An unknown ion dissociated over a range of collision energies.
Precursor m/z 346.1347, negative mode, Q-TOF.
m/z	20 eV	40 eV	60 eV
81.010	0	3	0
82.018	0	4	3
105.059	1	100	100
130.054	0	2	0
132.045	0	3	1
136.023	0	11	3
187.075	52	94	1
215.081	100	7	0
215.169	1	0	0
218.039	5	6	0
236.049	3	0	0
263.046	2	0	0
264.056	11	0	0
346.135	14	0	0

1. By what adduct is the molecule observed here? [M-H]-
2. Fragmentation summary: 264.056 C10H10N5O2S-; 136.023 C7H6NS-; 105.059 C7H7N-
3. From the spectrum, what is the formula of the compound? C16H21N5O2S
4. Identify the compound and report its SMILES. O=C(Cn1cnnn1)Nc1cccc(CS(=O)C2CCCCC2)c1
5. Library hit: N-{3-[(cyclohexanesulfinyl)methyl]phenyl}-2-(1H-1,2,3,4-tetrazol-1-yl)acetamide
